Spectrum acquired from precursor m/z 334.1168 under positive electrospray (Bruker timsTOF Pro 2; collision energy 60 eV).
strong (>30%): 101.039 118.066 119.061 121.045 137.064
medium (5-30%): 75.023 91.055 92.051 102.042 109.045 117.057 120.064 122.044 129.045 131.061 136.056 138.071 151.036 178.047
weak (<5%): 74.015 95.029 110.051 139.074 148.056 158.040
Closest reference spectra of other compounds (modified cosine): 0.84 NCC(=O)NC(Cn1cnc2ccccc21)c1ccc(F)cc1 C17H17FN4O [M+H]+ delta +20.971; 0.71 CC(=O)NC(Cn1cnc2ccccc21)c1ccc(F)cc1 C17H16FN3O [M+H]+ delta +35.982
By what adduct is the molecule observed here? [M+H]+
Elemental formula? C17H14F3N3O
List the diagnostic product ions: 109.045 = fluorobenzyl, 91.055 = benzyl/tropylium
Give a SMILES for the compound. c1cccc2ncn(CC(NC(=O)C(F)F)c3ccc(F)cc3)c12
